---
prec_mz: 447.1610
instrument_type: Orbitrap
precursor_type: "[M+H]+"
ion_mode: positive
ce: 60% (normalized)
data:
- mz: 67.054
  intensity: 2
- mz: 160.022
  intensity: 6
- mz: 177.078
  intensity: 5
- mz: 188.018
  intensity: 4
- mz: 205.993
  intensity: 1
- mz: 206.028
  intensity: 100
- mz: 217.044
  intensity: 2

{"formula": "C23H22N6O2S", "precursor_ion": "C23H23N6O2S+", "smiles": "Cn1cc(-c2cnc(OC3CCN(C(=O)c4nc(-c5ccccc5)cs4)CC3)nc2)cn1"}
